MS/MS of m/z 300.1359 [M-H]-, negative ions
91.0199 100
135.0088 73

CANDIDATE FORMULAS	C16H19N3O3 (+1.8 ppm), C12H23F3NO2P (+4.4 ppm), C16H22ClF2N (+7.6 ppm), C10H24ClN3O5 (+9.1 ppm), C13H23N3O3S (-9.4 ppm); 31 CHNOPSFCl formulas within 10 ppm
FORMULA	C16H19N3O3
PRECURSOR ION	C16H18N3O3-
FRAGMENTS	135.0088 C7H3O3-; 91.0199 C6H3O-
RDBE	9
GROUPS	amide; phenol; benzene ring; piperidine; imidazole
SMILES	CC1CCN(C(=O)c2ccc(O)cc2O)CC1n1ccnc1
NAME	4-[3-(1H-imidazol-1-yl)-4-methylpiperidine-1-carbonyl]benzene-1,3-diol
INSTRUMENT	Bruker timsTOF Pro 2
COLLISION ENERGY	40 eV
CCS	175.3
